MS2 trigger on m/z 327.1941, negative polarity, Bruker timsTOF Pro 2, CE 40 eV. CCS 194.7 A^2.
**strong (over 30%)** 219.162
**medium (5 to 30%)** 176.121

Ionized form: [M-H]-. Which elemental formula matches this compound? C17H24N6O. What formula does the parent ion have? C17H23N6O-. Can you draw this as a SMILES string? C1(c2nc(C(C)C)n[nH]2)CN(C(=O)Cn2cccn2)CC1C1CC1.
